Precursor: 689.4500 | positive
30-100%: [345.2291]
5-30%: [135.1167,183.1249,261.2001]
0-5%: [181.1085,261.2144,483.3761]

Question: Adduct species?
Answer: [2M+H]+
Question: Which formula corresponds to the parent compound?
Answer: C19H28N4O2
Question: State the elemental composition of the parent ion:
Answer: C38H57N8O4+
Question: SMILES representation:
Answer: Cc1nc(CN2CCN(C(=O)C3C4CC5CC(C4)CC3C5)CC2)no1
Question: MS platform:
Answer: Bruker timsTOF Pro 2
Question: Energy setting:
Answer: 40 eV
Question: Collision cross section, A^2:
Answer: 267.4
